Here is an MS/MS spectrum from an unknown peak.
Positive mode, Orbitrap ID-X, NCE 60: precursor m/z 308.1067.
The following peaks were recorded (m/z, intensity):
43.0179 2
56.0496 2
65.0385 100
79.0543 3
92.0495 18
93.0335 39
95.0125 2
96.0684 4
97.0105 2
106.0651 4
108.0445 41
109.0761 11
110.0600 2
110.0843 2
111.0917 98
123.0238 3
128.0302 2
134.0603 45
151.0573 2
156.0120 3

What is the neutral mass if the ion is [M+H]+? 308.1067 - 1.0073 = 307.0994 Da.
Of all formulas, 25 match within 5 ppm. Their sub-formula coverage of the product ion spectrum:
C14H17N3O3S +1.2 ppm, 99%
C11H18FN3O4S -2.5 ppm, 100%
C9H12F3N7O2 -3.4 ppm, 99%
C11H15F2N3O5 +4.7 ppm, 99%
No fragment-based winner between C14H17N3O3S and C11H18FN3O4S; C14H17N3O3S is assigned (+1.2 ppm, RDBE 8).
Taking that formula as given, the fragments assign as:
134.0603 C8H8NO+, loss of C6H10N2O2S
111.0917 C6H11N2+, loss of C8H7NO3S
109.0761 C6H9N2+, loss of C8H9NO3S
106.0651 C7H8N+, loss of C7H10N2O3S
96.0684 C5H8N2+, loss of C9H10NO3S
92.0495 C6H6N+, loss of C8H12N2O3S
Fragment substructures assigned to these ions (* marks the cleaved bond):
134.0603 *c1ccc(NC(C)=O)cc1
111.0917 *n1cc(C)nc1CC
109.0761 *n1cc(C)nc1CC
92.0495 *Nc1ccc(*)cc1
Conclusion: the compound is CCc1nc(C)cn1S(=O)(=O)c1ccc(NC(C)=O)cc1, formula C14H17N3O3S.
